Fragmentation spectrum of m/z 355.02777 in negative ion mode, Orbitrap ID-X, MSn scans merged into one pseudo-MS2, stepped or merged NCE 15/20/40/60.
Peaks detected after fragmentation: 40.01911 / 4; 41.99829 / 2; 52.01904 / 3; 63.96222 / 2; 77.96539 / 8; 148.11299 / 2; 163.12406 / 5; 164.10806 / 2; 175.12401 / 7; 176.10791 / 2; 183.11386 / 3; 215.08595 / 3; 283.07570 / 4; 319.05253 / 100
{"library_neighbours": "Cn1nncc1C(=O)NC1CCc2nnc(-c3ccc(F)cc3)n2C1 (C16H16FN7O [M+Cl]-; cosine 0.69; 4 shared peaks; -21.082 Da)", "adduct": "[M+Cl]-", "formula": "C12H17ClN2O4S", "precursor_ion": "C12H17Cl2N2O4S-", "neutral_losses": "ClH (hydrogen chloride) to 319.05253", "rdbe": "5", "groups": "amide, sulfonamide, piperidine, furan, aryl chloride", "smiles": "CCC1CCCN(C(=O)c2cc(S(N)(=O)=O)oc2Cl)C1"}
